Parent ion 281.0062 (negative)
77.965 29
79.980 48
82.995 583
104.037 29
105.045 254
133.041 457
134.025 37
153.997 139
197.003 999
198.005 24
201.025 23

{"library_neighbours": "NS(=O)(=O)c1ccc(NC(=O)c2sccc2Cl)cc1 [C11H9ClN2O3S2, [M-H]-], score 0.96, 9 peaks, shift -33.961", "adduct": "[M-H]-", "formula": "C11H10N2O3S2", "precursor_ion": "C11H9N2O3S2-", "fragments": "197.003 C7H5N2O3S-, 153.997 C6H4NO2S-, 82.995 C4H3S-, 79.980 H2NO2S-", "smiles": "NS(=O)(=O)c1ccc(NC(=O)c2cccs2)cc1", "name": "N-(4-sulfamoylphenyl)thiophene-2-carboxamide", "instrument": "Bruker timsTOF Pro 2", "collision_energy": "40 eV", "ccs": "161.3"}
